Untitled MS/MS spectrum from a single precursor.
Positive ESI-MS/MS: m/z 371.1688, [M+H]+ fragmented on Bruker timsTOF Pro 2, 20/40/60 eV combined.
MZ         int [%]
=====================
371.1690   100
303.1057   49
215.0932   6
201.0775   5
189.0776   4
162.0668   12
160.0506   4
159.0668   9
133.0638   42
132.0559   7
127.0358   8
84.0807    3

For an [M+H]+ ion, the uncharged species has mass 371.1688 - 1.0073 = 370.1615 Da.
Formula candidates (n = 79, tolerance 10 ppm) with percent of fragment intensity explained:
C15H26N6OS2 +1.5 ppm, 93%
C12H22ClF3N8 +1.9 ppm, 86%
C20H20F2N4O +2.7 ppm, 100%
C14H22N6O6 +3.9 ppm, 88%
The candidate C20H20F2N4O wins on explained fragment intensity; error +2.7 ppm, RDBE 12.
How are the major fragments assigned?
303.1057 C15H13F2N4O+, loss of C5H8
215.0932 C11H11N4O+, loss of C9H10F2
201.0775 C10H9N4O+, loss of C10H12F2
162.0668 C8H8N3O+, loss of C12H13F2N
159.0668 C8H7N4+, loss of C12H14F2O
132.0559 C7H6N3+, loss of C13H15F2NO
127.0358 C7H5F2+, loss of C13H16N4O
Suggested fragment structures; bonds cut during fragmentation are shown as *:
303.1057 *N(Cc1cc(F)ccc1F)C(=O)c1cnc2c(c1)ncn2C
162.0668 *C(=O)c1cnc2c(c1)ncn2C
132.0559 *c1cnc2c(c1)ncn2C
127.0358 *Cc1cc(F)ccc1F
ID: Cn1cnc2cc(C(=O)N(Cc3cc(F)ccc3F)C3CCCC3)cnc21  FORMULA: C20H20F2N4O
